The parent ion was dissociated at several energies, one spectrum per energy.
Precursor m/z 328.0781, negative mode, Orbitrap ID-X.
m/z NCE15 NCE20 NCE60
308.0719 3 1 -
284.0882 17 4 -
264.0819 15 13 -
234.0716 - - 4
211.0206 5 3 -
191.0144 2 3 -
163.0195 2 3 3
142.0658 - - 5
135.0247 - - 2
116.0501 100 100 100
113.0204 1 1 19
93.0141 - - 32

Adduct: [M-H]-
Formula: C18H13F2NO3
Smiles: O=C(CC(C(=O)O)c1c[nH]c2ccccc12)c1ccc(F)cc1F
Name: Mitochonic acid 5
